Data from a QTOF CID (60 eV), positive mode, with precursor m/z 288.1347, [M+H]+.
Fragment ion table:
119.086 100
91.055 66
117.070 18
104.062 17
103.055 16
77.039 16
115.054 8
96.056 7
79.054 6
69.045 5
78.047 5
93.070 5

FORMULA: C15H17N3O3
RDBE: 9
GROUPS: carboxylic acid, amide, benzene ring, pyrazole
SMILES: Cc1cc(C)cc(CC(=O)Nc2cnn(CC(=O)O)c2)c1
